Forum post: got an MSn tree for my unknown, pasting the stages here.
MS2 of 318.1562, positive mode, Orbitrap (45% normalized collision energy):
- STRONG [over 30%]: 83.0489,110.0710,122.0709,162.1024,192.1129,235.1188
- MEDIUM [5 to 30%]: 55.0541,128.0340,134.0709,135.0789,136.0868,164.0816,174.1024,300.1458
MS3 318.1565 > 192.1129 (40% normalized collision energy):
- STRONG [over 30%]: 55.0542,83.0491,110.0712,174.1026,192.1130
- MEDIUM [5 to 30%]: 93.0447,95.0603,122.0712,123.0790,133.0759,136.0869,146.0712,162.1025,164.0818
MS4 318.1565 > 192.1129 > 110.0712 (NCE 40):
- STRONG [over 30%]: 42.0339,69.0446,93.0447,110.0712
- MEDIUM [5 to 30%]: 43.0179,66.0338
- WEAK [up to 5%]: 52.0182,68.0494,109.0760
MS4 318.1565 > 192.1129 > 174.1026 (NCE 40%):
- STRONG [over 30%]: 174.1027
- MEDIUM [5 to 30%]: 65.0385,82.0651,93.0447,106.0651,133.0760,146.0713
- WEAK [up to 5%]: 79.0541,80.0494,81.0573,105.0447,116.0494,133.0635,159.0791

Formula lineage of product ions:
C15H20N5O3+ -(C5H6N2O2)-> C10H14N3O+ -(C5H6O)-> C5H8N3+
C15H20N5O3+ -(C5H6N2O2)-> C10H14N3O+ -(H2O)-> C10H12N3+
Adduct: [M+H]+
Formula: C15H19N5O3
Smiles: Cc1nccc(NC2COCCC2NC(=O)c2cc(C)on2)n1
